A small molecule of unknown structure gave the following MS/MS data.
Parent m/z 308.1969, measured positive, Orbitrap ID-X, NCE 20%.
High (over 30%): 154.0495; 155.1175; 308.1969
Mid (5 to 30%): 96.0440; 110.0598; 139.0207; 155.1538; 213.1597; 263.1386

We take [M+H]+, so the intact neutral weighs 308.1969 - 1.0073 = 307.1896 Da.
For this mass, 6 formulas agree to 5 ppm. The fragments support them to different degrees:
C16H25N3O3 +0.1 ppm, 97%
C9H25N9OS -2.1 ppm, 76%
C10H26N7O2P +3.5 ppm, 51%
C13H26FN3O4 -3.6 ppm, 60%
C16H25N3O3 accounts for m/z 154.0495 as C7H8NO3+, something the runner-up C9H25N9OS cannot do.
Preferred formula C16H25N3O3 -- +0.1 ppm, RDBE 6, strongest fragment support.
Explained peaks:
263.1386 C14H19N2O3+, loss of C2H7N
213.1597 C11H21N2O2+, loss of C5H5NO
155.1175 C8H15N2O+, loss of C8H11NO2
154.0495 C7H8NO3+, loss of C9H18N2
96.0440 C5H6NO+, loss of C11H20N2O2
Pieces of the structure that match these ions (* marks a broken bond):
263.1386 *CCC1(*)CCN(C(=O)COCc2ncc(C)o2)CC1
213.1597 *OCC(=O)N1CCC2(CCCN2C)CC1
154.0495 *C(=O)COCc1ncc(C)o1
96.0440 *Cc1ncc(C)o1
These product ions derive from c1(COCC(=O)N2CCC3(CCCN3C)CC2)ncc(C)o1, molecular formula C16H25N3O3.
